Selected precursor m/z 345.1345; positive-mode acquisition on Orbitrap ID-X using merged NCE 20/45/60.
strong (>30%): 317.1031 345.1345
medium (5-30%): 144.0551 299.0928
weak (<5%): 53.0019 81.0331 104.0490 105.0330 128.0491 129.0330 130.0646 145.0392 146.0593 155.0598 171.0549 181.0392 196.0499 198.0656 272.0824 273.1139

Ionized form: [M+H]+. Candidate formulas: C20H16N4O2 (-0.3 ppm), C13H16N10S (-2.3 ppm), C11H25ClN4O4S (-3.7 ppm); 38 CHNOPSFCl formulas within 5 ppm. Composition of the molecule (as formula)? C20H16N4O2. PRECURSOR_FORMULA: C20H17N4O2+. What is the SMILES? CCOC(=O)c1cnc2nc(-c3ccccc3)nn2c1-c1ccccc1.
